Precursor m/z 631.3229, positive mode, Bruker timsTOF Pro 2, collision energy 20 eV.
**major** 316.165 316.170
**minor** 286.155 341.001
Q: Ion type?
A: [2M+H]+
Q: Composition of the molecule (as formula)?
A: C17H21N3O3
Q: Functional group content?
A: amide; methoxy; benzene ring; piperidine
Q: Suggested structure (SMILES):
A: CCn1nc(C(=O)N2CCC(OC)CC2)c2ccccc2c1=O
